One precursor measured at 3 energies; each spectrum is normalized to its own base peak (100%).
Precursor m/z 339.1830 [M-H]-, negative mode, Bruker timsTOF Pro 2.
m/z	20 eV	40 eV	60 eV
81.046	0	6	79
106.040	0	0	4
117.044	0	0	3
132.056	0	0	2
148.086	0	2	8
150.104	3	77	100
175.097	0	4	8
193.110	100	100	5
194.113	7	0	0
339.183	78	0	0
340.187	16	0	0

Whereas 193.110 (C9H13N4O-) is the most intense fragment under gentle conditions, 150.104 (C8H12N3-) prevails under harsh ones.
Fragments	193.110 C9H13N4O-, 150.104 C8H12N3-, 81.046 C4H5N2-
Formula	C19H24N4O2
Smiles	Cc1ccc(CCC(=O)N2CCCC(c3cc(C(N)=O)[nH]n3)C2)cc1
